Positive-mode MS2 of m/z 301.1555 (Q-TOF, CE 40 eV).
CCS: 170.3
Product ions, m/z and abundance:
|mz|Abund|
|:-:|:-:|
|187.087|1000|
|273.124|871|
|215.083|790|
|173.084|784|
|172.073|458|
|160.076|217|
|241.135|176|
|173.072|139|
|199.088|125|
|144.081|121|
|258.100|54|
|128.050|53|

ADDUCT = [M+H]+
FORMULA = C17H20N2O3
NAME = 1-methoxy-N-[(2-methoxyquinolin-4-yl)methyl]cyclobutane-1-carboxamide
SMILES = COc1cc(CNC(=O)C2(OC)CCC2)c2ccccc2n1
